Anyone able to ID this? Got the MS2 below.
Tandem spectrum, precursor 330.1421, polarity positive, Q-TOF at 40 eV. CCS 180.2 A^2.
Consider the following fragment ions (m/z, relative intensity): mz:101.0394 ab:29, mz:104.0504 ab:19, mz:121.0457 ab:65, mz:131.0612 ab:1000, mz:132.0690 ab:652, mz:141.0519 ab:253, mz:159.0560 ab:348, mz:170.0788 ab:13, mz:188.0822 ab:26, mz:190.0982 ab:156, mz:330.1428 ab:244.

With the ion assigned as [M+H]+, the free molecule has mass 330.1421 - 1.0073 = 329.1348.
Taking C18H17F2N3O from the 46 candidates at 10 ppm (+2.6 ppm error, RDBE 11).
Breaking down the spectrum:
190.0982 C10H12N3O+, loss of C8H6F2
159.0560 C9H7N2O+, loss of C9H11F2N
141.0519 C8H7F2+, loss of C10H11N3O
Fragmentation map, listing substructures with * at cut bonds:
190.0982 *N(C)C(=O)Cc1c[nH]c2ncccc12
159.0560 *C(=O)Cc1c[nH]c2ncccc12
141.0519 *C(C)c1c(F)cccc1F
The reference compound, CC(c1c(F)cccc1F)N(C)C(=O)Cc1c[nH]c2ncccc12, has the formula C18H17F2N3O.
